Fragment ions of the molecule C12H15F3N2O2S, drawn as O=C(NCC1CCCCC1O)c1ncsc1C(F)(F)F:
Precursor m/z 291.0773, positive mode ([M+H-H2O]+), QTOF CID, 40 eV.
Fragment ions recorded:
MZ	norm. int.
67.054	9
93.070	5
95.086	32
136.980	4
151.978	7
176.993	5
179.973	100
196.999	4
208.999	3
